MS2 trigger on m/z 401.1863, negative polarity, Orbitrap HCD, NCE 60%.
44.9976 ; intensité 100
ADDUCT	[M+HCOO]-
NEUTRAL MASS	356.1882
CANDIDATE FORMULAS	C16H28N4O3S (-0.3 ppm), C14H30FN2O5P (+1.3 ppm), C16H25F5N2O (-1.7 ppm), C17H21FN8 (+2.2 ppm), C9H22F6N8 (+2.6 ppm); 24 CHNOPSFCl formulas within 5 ppm
FORMULA	C16H28N4O3S
RDBE	5
CLASS	Piperidines / Piperidinecarboxylic acids and derivatives
SMILES	CCC(C)NC(=O)C1CCN(S(=O)(=O)c2cn(C(C)C)cn2)CC1
NAME	N-(BUTAN-2-YL)-1-{[1-(PROPAN-2-YL)-1H-IMIDAZOL-4-YL]SULFONYL}PIPERIDINE-4-CARBOXAMIDE
